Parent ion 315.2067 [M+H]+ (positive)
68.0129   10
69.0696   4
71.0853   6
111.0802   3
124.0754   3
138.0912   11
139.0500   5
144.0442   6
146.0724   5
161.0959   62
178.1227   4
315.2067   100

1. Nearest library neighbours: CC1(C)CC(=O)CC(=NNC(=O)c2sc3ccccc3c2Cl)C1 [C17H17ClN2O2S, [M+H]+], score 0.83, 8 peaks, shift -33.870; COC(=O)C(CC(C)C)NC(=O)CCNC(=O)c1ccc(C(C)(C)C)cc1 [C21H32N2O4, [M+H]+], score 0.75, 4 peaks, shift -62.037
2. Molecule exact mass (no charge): 314.1994
3. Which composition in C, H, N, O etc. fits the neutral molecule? C19H26N2O2
4. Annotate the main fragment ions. 161.0959 C11H13O+, 138.0912 C8H12NO+, 68.0129 C3H2NO+
5. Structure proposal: CC1(C)CC(=O)C=C(NNC(=O)c2ccc(C(C)(C)C)cc2)C1
6. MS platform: Orbitrap ID-X
7. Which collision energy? merged NCE 20/45/60
